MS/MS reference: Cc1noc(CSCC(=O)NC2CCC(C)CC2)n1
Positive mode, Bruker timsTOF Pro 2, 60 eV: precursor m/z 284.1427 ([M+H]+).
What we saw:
[69.045,1.00] = C3H5N2+,[74.007,0.04] = C2H4NS+,[86.006,0.08] = C3H4NS+,[86.990,0.25] = C3H3OS+,[90.000,0.10] = C2H4NOS+,[91.049,0.03],[91.054,0.08],[95.085,0.03] = C7H11+,[97.039,0.11] = C4H5N2O+,[98.049,0.06] = C4H6N2O+,[99.056,0.12] = C4H7N2O+,[118.040,0.03],[119.050,0.06] = C8H7O+,[129.013,0.03] = C4H5N2OS+,[143.029,0.28] = C5H7N2OS+,[145.024,0.03],[147.042,0.03],[174.053,0.09],[174.060,0.06]
Ion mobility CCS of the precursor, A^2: 170.2
